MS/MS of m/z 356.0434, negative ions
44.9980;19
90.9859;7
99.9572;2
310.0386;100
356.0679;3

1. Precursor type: [M+HCOO]-
2. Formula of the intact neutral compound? C14H14FNO2S2
3. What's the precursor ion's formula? C15H15FNO4S2-
4. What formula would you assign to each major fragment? 310.0386 C14H13FNO2S2-
5. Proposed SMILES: O=C(CSc1ccc(F)cc1)NCC(O)c1ccsc1
6. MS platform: Orbitrap ID-X
7. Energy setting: NCE 15
